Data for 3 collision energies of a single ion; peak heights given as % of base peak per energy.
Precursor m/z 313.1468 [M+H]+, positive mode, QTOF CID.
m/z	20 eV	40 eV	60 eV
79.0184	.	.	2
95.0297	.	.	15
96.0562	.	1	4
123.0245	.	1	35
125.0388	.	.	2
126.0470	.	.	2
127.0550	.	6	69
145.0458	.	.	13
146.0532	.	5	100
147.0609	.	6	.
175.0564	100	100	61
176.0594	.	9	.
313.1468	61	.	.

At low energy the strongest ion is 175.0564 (C11H8FO+), but at high energy 146.0532 (C10H7F+) outgrows it.
1. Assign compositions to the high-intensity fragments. 175.0564 C11H8FO+; 146.0532 C10H7F+; 145.0458 C10H6F+; 95.0297 C6H4F+
2. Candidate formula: C17H17FN4O
3. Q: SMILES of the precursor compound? Fc1ccc(-c2ccc(CNC3CCc4ncnn4C3)o2)cc1
